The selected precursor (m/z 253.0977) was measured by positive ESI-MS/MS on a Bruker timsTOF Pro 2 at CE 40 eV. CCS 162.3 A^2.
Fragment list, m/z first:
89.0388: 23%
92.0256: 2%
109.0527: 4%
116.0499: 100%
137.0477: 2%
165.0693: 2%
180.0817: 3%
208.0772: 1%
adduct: [M+H]+
neutral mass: 252.0899
formula: C15H12N2O2
name: 4-[(2-cyanophenyl)methoxy]benzamide
smiles: N#Cc1ccccc1COc1ccc(C(N)=O)cc1
